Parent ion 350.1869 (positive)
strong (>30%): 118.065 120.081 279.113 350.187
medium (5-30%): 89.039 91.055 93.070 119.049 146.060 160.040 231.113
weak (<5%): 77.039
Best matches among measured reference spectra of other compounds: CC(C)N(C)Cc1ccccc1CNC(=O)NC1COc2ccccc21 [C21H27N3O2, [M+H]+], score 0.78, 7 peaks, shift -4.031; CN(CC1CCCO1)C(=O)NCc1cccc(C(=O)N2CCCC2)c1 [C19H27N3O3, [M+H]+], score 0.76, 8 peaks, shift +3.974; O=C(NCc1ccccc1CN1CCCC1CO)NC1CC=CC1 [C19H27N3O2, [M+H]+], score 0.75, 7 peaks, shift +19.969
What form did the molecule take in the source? [M+H]+
Anyone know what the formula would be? C21H23N3O2
Give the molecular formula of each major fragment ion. 279.113 C17H15N2O2+, 120.081 C8H10N+, 119.049 C8H7O+, 118.065 C8H8N+, 91.055 C7H7+
Mass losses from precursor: C4H9N (pyrrolidine) to 279.113
Elucidated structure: O=C(NCc1cccc(C(=O)N2CCCC2)c1)N1Cc2ccccc2C1
Identify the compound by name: N-{[3-(pyrrolidine-1-carbonyl)phenyl]methyl}-2,3-dihydro-1H-isoindole-2-carboxamide
Instrument: Bruker timsTOF Pro 2
CE: 20/40/60 eV combined
CCS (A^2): 189.5
